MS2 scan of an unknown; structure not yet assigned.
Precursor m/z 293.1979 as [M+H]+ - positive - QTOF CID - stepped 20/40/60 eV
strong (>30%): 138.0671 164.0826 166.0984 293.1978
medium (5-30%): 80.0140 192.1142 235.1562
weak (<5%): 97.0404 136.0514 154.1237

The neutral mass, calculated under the [M+H]+ assumption, is 293.1979 - 1.0073 = 292.1906 Da.
10 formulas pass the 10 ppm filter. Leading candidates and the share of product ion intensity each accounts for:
C8H24N10S 0.0 ppm, 93%
C12H25FN4O3 -1.5 ppm, 100%
C15H24N4O2 +2.4 ppm, 100%
C13H29N2O3P -3.3 ppm, 95%
C10H25ClN8 +5.3 ppm, 96%
Rather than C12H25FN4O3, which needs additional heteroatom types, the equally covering C15H24N4O2 is selected (+2.4 ppm, RDBE 6).
What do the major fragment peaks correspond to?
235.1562 C12H19N4O+, loss of C3H6O
192.1142 C10H14N3O+, loss of C5H11NO
166.0984 C8H12N3O+, loss of C7H13NO
164.0826 C8H10N3O+, loss of C7H15NO
138.0671 C6H8N3O+, loss of C9H17NO
Substructures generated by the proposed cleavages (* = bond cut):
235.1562 *CCN1CCN(c2ccc(OCC)nn2)CC1
192.1142 *CCN(CC*)c1ccc(OCC)nn1
138.0671 *N(*)c1ccc(OCC)nn1
Formula C15H24N4O2 - structure CCOc1ccc(N2CCN(CCOC3CC3)CC2)nn1.
